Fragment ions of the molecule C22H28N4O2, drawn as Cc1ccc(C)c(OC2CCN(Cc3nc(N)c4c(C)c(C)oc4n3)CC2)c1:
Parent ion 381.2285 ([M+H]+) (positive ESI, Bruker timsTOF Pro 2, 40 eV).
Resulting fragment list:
149.0713 ... 5 | 176.0823 ... 100 | 190.0980 ... 4 | 203.0949 ... 6 | 205.1089 ... 13 | 217.1096 ... 5 | 219.1245 ... 5 | 259.1559 ... 20 | 381.2287 ... 8
Ion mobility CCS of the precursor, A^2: 204.9
